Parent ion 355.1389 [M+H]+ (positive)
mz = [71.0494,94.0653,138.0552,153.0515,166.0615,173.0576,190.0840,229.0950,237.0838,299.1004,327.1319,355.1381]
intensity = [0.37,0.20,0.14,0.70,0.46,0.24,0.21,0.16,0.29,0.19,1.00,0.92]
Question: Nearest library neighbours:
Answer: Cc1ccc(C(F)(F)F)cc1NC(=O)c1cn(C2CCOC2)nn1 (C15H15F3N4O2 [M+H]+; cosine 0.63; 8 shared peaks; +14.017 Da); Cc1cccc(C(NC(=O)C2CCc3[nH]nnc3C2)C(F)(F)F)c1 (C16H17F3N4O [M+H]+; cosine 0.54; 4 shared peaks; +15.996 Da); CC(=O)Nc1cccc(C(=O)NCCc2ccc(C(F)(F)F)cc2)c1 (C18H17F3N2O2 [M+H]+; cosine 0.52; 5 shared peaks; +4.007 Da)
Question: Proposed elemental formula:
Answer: C16H17F3N4O2
Question: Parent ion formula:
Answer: C16H18F3N4O2+
Question: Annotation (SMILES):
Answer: O=C(NCCc1ccc(C(F)(F)F)cc1)c1cn(C2CCOC2)nn1
Question: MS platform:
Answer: Bruker timsTOF Pro 2
Question: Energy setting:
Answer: 20 eV
Question: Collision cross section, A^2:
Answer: 177.3
